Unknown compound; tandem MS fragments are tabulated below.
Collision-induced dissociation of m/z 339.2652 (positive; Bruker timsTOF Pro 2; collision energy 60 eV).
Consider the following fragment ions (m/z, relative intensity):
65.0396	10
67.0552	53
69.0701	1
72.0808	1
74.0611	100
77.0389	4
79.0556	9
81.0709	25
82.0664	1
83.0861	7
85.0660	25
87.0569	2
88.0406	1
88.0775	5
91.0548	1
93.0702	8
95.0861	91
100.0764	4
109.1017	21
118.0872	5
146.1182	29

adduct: [M+H]+
formula: C19H34N2O3
smiles: O=C(NC1CCC2(CCCCC2)CC1)N(CCO)C1CCOCC1
